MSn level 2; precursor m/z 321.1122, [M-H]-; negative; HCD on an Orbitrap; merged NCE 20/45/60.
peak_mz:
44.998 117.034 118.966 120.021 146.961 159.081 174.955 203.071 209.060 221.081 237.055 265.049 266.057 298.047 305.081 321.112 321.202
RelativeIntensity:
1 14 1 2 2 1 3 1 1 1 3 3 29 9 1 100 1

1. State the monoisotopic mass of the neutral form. 322.1205
2. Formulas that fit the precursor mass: C18H20F2OS (-2.5 ppm), C20H18O4 (-3.2 ppm), C14H23ClO6 (+3.6 ppm); 30 CHNOPSFCl formulas within 5 ppm
3. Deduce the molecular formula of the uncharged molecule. C20H18O4
4. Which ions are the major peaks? 266.057 C16H10O4-; 117.034 C8H5O-
5. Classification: Flavones
6. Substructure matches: phenol, benzene ring, prenyl
7. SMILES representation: CC(C)=CCc1cc2c(=O)cc(-c3ccc(O)cc3)oc2cc1O
8. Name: Licoflavone A
